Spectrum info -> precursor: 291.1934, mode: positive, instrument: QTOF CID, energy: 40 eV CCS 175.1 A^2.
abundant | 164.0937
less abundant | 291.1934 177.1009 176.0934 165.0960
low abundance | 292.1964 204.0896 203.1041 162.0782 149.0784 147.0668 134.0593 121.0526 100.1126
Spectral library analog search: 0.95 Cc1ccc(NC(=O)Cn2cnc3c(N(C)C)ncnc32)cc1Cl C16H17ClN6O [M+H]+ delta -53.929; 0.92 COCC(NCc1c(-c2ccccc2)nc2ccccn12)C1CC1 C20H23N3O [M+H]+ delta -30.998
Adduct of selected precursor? [M+H]+
Candidate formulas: C14H22N6O (+2.1 ppm), C12H27N4O2P (-3.6 ppm), C16H28F2S (-6.4 ppm), C9H22F4N6 (+6.6 ppm), C11H26N6OS (-9.5 ppm); 13 CHNOPSFCl formulas within 10 ppm
Give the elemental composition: C14H22N6O
Can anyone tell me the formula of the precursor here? C14H23N6O+
Total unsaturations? 7
Translate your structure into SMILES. CN(C)c1ncnc2c1ncn2CC(=O)NCC(C)(C)C
Proposed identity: 2-[6-(dimethylamino)-9H-purin-9-yl]-N-(2,2-dimethylpropyl)acetamide
